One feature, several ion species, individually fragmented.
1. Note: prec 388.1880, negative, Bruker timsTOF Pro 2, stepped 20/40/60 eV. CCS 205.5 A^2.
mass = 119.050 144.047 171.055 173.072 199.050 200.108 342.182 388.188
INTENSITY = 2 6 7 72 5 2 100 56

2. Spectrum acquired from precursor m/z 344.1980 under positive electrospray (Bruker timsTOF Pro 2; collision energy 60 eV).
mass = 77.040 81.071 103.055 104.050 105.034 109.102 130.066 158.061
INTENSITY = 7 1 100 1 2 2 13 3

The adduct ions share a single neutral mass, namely 343.1898 from 388.1880 as [M+HCOO]-; 343.1907 from 344.1980 as [M+H]+.
formula: C19H25N3O3
fragments: from the [M+HCOO]- precursor, 342.182 C19H24N3O3-; 199.050 C11H7N2O2-; 173.072 C10H9N2O-; 171.055 C10H7N2O-; 144.047 C9H6NO-
name: 1-[(2-phenyl-1,3-oxazol-4-yl)methyl]-3-(2,2,5,5-tetramethyloxolan-3-yl)urea
smiles: C1(C)(C)OC(C)(C)CC1NC(=O)NCc1coc(-c2ccccc2)n1
